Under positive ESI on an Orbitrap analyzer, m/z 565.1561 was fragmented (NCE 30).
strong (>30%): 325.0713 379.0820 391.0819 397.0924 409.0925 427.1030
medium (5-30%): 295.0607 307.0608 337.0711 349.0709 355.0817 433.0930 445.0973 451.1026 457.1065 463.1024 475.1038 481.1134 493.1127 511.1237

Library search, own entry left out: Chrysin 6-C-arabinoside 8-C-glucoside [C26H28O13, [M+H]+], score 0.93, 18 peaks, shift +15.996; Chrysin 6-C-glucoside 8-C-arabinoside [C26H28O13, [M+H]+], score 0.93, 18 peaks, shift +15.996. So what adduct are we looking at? [M+H]+. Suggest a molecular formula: C26H28O14. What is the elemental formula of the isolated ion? C26H29O14+. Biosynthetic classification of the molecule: Shikimates and Phenylpropanoids > Flavonoids > Flavones. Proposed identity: Corymboside. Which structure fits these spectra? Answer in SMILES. C1(c2c(O)c(C3OC(CO)C(O)C(O)C3O)c3oc(-c4ccc(O)cc4)cc(=O)c3c2O)OCC(O)C(O)C1O. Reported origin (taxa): Passiflora incarnata, Vicia faba, among others.
